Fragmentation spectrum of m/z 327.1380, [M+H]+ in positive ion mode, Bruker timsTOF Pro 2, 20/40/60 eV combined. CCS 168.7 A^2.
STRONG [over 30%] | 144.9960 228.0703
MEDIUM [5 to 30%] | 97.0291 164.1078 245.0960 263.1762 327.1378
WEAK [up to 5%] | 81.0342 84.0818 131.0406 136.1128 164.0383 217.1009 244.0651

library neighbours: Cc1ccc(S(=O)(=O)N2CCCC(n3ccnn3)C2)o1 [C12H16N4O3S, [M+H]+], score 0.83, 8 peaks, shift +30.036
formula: C15H22N2O4S
fragments: 228.0703 C10H14NO3S+; 164.1078 C10H14NO+; 144.9960 C5H5O3S+
smiles: C1CCN(C(=O)C2CCCCN2S(=O)(=O)c2ccc(C)o2)C1
